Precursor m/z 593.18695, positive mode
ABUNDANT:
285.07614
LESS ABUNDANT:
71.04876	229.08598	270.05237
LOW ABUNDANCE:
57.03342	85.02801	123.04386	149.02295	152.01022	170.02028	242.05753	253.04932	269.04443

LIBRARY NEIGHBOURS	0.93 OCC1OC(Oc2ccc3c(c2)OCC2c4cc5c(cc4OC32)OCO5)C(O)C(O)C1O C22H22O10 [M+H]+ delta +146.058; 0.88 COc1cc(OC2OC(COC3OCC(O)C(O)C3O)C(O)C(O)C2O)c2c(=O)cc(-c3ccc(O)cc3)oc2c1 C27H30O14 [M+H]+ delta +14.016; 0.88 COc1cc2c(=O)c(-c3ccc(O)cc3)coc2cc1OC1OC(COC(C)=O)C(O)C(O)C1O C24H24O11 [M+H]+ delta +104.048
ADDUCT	[M+H]+
FORMULA	C28H32O14
PRECURSOR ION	C28H33O14+
FRAGMENTS	285.07614 C16H13O5+, 270.05237 C15H10O5+, 253.04932 C15H9O4+, 152.01022 C7H4O4+, 149.02295 C8H5O3+, 85.02801 C4H5O2+, 71.04876 C4H7O+
CLASS	Isoflavonoids / Isoflavonoid O-glycosides
SMILES	COc1ccc(-c2coc3cc(OC4OC(COC5OC(C)C(O)C(O)C5O)C(O)C(O)C4O)cc(O)c3c2=O)cc1
INSTRUMENT	Orbitrap ID-X
COLLISION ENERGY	NCE 60
